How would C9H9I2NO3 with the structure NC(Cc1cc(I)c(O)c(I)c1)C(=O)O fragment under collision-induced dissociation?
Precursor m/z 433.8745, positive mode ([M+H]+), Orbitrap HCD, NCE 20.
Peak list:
Strong (above 30% of base peak)	289.9436, 387.8687
Medium (5-30%)	374.8370, 416.8478, 433.8743
Weak (below 5%)	260.9650
